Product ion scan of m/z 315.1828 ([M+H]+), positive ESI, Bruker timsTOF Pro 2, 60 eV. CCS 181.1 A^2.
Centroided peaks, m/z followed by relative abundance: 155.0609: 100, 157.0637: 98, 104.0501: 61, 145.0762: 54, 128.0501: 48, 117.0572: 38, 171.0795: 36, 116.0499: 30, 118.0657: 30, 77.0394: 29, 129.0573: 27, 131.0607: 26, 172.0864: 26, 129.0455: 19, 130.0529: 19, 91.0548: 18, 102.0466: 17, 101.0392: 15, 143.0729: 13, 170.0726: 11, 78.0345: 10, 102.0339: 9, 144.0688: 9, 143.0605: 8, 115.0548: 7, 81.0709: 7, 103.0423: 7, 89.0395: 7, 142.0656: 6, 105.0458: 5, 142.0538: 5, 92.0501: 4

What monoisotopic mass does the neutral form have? 314.1743
Which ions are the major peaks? 157.0637 C11H9O+, 155.0609 C10H7N2+, 104.0501 C7H6N+
Which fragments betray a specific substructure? 77.0394 = phenyl
Molecular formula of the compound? C17H22N4O2
Give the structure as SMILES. CC1CC(NC(=O)c2cccc(Nc3cnn(C)c3)c2)CCO1
